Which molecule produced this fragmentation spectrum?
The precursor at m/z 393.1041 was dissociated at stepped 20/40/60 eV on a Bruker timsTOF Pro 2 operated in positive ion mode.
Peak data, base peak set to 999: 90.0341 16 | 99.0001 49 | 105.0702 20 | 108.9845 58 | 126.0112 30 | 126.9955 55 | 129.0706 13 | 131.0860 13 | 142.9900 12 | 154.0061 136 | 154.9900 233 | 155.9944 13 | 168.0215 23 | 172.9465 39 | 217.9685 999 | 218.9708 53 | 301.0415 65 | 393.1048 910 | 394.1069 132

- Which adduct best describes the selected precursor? [M+H]+
- So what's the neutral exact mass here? 392.0961
- What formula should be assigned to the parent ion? C19H22ClN2O3S+
- Which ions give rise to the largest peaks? 301.0415 C12H14ClN2O3S+, 217.9685 C7H5ClNO3S+, 172.9465 C6H2ClO2S+, 154.0061 C7H5ClNO+, 108.9845 C6H2Cl+
- Note: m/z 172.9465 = C6H2ClO2S+
- m/z 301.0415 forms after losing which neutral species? C7H8
- Empirical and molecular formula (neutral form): C19H21ClN2O3S
- double_bond_equivalents: 10
- Functional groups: amide; sulfonamide; benzene ring; piperidine; aryl chloride
- Canonical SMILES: Cc1ccccc1C1CCN(C(=O)c2ccc(S(N)(=O)=O)c(Cl)c2)CC1
- Name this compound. 2-chloro-4-[4-(2-methylphenyl)piperidine-1-carbonyl]benzene-1-sulfonamide
